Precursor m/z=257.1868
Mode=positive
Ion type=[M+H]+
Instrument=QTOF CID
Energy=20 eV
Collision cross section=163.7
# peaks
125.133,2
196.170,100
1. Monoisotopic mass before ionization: 256.1787
2. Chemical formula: C13H24N2O3
3. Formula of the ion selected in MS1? C13H25N2O3+
4. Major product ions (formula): 196.170 C12H22NO+
5. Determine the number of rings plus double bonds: 3
6. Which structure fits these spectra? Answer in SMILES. C1(C)(C)CC(C)CC(C(=O)NCCOC(N)=O)C1
